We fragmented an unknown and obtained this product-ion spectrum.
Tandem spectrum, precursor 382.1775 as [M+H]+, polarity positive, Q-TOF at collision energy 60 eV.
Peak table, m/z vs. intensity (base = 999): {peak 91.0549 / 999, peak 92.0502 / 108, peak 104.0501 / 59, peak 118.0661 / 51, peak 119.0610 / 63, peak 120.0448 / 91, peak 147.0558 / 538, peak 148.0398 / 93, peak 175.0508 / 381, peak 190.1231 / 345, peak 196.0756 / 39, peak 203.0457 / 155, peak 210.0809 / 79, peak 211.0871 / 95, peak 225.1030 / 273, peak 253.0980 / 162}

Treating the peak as [M+H]+ leaves a neutral of 382.1775 - 1.0073 = 381.1702 Da.
The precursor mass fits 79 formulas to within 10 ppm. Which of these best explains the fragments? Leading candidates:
C14H23N9O2S +1.8 ppm, 100%
C19H20FN7O -2.9 ppm, 96%
C21H23N3O4 +3.6 ppm, 100%
Tie-break: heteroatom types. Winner C21H23N3O4 (+3.6 ppm, RDBE 12); runner-up C14H23N9O2S needs more element kinds.
Product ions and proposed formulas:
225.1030 C14H13N2O+, loss of C7H11NO3
190.1231 C12H16NO+, loss of C9H8N2O3
175.0508 C9H7N2O2+, loss of C12H17NO2
147.0558 C8H7N2O+, loss of C13H17NO3
91.0549 C7H7+, loss of C14H17N3O4; benzyl/tropylium
Pieces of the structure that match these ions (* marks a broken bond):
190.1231 *C(c1ccccc1)N1CCC(O)CC1
91.0549 *C(*)c1ccccc1
The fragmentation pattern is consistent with O=C1COc2c(cccc2NC(=O)C(c2ccccc2)N2CCC(O)CC2)N1, formula C21H23N3O4.
